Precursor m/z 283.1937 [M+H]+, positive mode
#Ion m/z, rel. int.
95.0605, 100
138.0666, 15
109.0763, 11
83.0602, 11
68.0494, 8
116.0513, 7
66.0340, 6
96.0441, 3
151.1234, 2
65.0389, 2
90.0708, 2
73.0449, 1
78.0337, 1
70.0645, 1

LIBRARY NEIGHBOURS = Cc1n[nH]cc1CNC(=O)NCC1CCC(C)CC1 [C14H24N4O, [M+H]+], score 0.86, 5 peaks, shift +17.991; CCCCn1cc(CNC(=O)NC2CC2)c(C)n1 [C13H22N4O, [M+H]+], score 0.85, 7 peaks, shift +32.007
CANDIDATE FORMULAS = C11H24F2N4O2 (-1.1 ppm), C14H23FN4O (+3.0 ppm), C11H27FN4OS (-9.0 ppm); 11 CHNOPSFCl formulas within 10 ppm
FORMULA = C14H23FN4O
FRAGMENTS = 138.0666 C6H8N3O+; 109.0763 C6H9N2+; 95.0605 C5H7N2+; 83.0602 C4H7N2+; 68.0494 C4H6N+
SMILES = CCCCn1cc(CNC(=O)N2CCC(F)C2)c(C)n1
INSTRUMENT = Bruker timsTOF Pro 2
COLLISION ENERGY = 60 eV
CCS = 170.7
